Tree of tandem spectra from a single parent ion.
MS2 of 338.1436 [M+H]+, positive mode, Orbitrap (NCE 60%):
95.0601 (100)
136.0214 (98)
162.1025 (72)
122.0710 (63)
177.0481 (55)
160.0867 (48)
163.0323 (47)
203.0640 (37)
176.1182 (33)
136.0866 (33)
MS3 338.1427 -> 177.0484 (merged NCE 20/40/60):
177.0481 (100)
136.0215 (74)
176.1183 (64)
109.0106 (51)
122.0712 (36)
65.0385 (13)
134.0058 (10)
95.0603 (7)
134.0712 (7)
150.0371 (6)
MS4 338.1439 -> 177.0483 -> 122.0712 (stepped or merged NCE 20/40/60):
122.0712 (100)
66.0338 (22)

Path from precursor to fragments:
C18H20N5S+ -(C9H11N3)-> C9H9N2S+
Formula: C18H19N5S
Smiles: c1cc(N2CC3CN(c4nc5ccccc5s4)CC3C2)nnc1C
